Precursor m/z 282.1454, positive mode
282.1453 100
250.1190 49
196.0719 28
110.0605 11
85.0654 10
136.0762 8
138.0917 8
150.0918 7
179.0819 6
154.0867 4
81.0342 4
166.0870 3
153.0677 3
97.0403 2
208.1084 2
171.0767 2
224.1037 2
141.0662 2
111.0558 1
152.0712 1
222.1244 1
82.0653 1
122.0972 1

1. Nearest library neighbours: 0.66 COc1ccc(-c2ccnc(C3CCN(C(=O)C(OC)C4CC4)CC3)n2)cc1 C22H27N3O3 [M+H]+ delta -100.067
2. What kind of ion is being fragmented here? [M+H]+
3. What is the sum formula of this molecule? C13H19N3O4
4. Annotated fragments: 250.1190 C12H16N3O3+; 196.0719 C8H10N3O3+; 136.0762 C8H10NO+; 110.0605 C6H8NO+; 85.0654 C5H9O+
5. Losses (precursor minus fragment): CH4O (methanol) to 250.1190
6. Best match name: 2-cyclopropyl-2-methoxy-1-{3-[(5-methyl-1,3,4-oxadiazol-2-yl)methoxy]azetidin-1-yl}ethan-1-one
7. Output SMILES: COC(C(=O)N1CC(OCc2nnc(C)o2)C1)C1CC1
8. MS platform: Bruker timsTOF Pro 2
9. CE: 20 eV
10. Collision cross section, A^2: 161.6
